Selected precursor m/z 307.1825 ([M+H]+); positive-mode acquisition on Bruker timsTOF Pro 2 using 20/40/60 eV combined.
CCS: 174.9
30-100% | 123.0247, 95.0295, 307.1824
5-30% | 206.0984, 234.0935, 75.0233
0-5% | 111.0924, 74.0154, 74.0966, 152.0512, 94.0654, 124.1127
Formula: C17H23FN2O2
Smiles: CC(C)CNC(=O)C1CCN(C(=O)c2cccc(F)c2)CC1
Name: 1-(3-fluorobenzoyl)-N-(2-methylpropyl)piperidine-4-carboxamide
